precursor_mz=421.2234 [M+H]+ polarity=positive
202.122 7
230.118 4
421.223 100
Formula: C24H28N4O3
Fragments: 230.118 C14H16NO2+, 202.122 C13H16NO+
Smiles: COCCn1c(NC(=O)C2(C)CCCN(C(=O)c3ccccc3)C2)nc2ccccc21
Instrument: Orbitrap ID-X
Collision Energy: NCE 20%
